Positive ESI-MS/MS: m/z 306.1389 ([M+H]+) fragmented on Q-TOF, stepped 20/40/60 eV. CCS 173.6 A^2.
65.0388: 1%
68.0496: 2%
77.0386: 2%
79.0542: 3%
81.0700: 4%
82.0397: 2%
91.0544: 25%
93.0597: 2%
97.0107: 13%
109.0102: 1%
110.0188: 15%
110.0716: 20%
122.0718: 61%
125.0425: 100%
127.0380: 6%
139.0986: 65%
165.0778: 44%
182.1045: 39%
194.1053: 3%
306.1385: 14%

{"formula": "C14H19N5OS", "precursor_ion": "C14H20N5OS+", "fragments": "139.0986 C6H11N4+; 125.0425 C7H9S+; 122.0718 C6H8N3+", "name": "3-[(5-ethylthiophen-2-yl)methyl]-1-({5H,6H,7H-pyrrolo[2,1-c][1,2,4]triazol-3-yl}methyl)urea", "smiles": "CCc1ccc(CNC(=O)NCc2nnc3n2CCC3)s1"}
